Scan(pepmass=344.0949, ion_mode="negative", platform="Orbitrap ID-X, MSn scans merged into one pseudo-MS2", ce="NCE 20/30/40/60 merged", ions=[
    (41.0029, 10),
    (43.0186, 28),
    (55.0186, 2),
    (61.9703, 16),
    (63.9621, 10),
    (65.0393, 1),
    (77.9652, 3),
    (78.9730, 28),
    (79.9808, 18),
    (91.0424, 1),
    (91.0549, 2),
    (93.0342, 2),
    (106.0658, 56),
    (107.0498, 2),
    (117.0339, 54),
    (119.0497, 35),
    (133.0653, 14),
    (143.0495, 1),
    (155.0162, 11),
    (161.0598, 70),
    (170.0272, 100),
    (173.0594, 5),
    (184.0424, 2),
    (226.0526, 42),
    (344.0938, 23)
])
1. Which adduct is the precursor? [M-H]-
2. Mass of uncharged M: 345.1035
3. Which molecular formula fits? C18H19NO4S
4. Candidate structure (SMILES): Cc1cccc(S(=O)(=O)NCCC(O)c2cc3ccccc3o2)c1
